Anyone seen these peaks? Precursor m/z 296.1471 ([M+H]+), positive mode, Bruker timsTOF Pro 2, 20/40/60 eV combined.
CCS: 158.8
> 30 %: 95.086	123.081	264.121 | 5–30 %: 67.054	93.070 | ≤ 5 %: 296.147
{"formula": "C13H20F3NO3", "smiles": "COC(=O)C1CCCCCC1NC(=O)CCC(F)(F)F"}
